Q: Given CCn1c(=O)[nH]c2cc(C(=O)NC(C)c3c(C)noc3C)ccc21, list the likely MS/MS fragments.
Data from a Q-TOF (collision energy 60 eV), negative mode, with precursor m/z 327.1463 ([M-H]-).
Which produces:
132.033 (100)
158.040 (25)
160.064 (76)
172.088 (22)
202.060 (19)
CCS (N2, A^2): 204.3
